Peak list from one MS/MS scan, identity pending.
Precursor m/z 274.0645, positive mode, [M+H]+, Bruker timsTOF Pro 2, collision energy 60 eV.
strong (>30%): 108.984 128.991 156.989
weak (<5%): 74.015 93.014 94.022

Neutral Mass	273.0568
Precursor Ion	C12H14ClFNO3+
Fragments	128.991 C6H3ClF+; 108.984 C6H2Cl+; 94.022 C6H3F+; 93.014 C6H2F+; 74.015 C6H2+
Formula	C12H13ClFNO3
Groups	carboxylic acid; amide; benzene ring; aryl fluoride; aryl chloride
Smiles	CCN(CCC(=O)O)C(=O)c1cc(Cl)ccc1F
Name	3-[1-(5-chloro-2-fluorophenyl)-N-ethylformamido]propanoic acid
